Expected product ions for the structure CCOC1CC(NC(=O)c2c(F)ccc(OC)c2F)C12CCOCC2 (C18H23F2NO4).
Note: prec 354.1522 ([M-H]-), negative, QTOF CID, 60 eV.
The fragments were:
75.0242:113 (C6H3-), 80.0075:55, 87.9955:24, 89.0031:107, 93.0146:27 (C6H2F-), 95.0301:43 (C6H4F-), 103.0191:44 (C7H3O-), 108.0015:372 (C6HFO-), 109.0097:76 (C6H2FO-), 123.0246:530, 128.0077:999 (C6H2F2O-), 143.0306:111
Collision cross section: 186.8
